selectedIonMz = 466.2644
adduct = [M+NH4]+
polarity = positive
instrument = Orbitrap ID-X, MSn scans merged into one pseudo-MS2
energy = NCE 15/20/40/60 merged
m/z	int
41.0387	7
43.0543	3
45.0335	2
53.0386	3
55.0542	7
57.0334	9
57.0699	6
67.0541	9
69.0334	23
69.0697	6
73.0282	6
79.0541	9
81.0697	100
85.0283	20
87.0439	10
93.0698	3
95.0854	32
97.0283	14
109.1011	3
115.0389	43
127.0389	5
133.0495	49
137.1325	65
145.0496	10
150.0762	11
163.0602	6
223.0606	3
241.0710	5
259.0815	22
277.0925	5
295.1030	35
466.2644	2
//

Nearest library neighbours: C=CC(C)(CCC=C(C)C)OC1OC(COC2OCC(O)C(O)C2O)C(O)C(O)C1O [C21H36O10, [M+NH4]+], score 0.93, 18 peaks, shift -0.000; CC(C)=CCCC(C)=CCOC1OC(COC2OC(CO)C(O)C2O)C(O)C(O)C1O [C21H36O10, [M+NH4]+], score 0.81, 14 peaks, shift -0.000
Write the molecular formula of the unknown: C21H36O10
Biosynthetic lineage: Terpenoids > Monoterpenoids
Connectivity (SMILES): CC(C)=CCCC(C)=CCOC1OC(COC2OCC(O)(CO)C2O)C(O)C(O)C1O
